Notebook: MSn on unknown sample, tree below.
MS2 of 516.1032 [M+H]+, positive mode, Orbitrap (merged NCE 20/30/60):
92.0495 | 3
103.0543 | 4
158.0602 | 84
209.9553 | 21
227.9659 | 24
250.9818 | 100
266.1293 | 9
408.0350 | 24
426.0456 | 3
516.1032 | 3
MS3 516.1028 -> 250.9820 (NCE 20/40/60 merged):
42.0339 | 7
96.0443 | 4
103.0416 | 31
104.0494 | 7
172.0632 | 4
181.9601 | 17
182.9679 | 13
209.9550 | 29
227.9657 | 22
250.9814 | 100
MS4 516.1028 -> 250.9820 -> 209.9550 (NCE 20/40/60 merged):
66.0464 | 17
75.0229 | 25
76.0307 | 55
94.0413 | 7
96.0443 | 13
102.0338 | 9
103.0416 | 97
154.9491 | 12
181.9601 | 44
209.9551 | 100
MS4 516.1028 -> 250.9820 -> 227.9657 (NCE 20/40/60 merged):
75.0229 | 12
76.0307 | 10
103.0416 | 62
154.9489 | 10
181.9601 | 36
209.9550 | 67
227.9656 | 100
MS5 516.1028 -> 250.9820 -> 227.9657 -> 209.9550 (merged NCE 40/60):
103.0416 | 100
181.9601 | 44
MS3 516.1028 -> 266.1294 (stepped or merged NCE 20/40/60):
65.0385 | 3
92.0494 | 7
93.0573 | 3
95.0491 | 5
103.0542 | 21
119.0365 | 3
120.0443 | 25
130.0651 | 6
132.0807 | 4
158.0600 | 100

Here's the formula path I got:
C26H23BrN5O2+ -(C16H15N3O)-> C10H8BrN2O+ -(C2H3N)-> C8H5BrNO+
C26H23BrN5O2+ -(C10H7BrN2O)-> C16H16N3O+
1. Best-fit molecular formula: C26H22BrN5O2
2. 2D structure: C(#C)CN(Cc1cc2c(=O)nc(C)[nH]c2cc1Br)c1ccc(C(=O)NCc2cccnc2)cc1
